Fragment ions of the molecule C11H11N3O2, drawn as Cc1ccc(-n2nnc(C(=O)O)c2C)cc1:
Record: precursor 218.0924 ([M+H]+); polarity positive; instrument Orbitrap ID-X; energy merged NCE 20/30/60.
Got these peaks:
strong (>30%): 132.081 172.076 144.081 91.054 [C7H7+] 218.092 [C11H12N3O2+]
medium (5-30%): 143.073 115.054 109.064
